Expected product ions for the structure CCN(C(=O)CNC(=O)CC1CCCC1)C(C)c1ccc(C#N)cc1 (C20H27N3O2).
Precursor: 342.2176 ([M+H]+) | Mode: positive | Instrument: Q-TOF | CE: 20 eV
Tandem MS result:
(137.0602;100) <C8H9O2+>
(168.1027;46) <C9H14NO2+>
(103.0867;31) <C4H11N2O+>
(175.1235;18) <C11H15N2+>
(213.1608;15) <C11H21N2O2+>
(130.0654;14) <C9H8N+>
(140.1078;12) <C8H14NO+>
(111.0809;9) <C7H11O+>
(205.1233;7)
(232.1446;5) <C13H18N3O+>
(195.1483;3) <C11H19N2O+>
(83.0854;2) <C6H11+>
